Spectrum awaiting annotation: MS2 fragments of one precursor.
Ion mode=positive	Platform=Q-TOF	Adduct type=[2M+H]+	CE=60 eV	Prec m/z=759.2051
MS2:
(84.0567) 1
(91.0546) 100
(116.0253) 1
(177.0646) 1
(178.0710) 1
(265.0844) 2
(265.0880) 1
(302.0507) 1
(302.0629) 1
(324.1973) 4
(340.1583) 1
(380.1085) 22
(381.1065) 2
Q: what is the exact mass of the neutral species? 379.0991
Looking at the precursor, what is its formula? C40H35N6O6S2+
Assign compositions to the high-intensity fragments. 91.0546 C7H7+
Determine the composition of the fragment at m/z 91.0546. C7H7+
Signature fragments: 91.0546 = benzyl/tropylium
Molecular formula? C20H17N3O3S
Index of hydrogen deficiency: 14
Substructures: phenol, thioether, benzene ring
Proposed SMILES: Cc1nnc(SCc2cc(=O)oc3cc(O)ccc23)n1Cc1ccccc1
What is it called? 4-{[(4-benzyl-5-methyl-4H-1,2,4-triazol-3-yl)sulfanyl]methyl}-7-hydroxy-2H-chromen-2-one
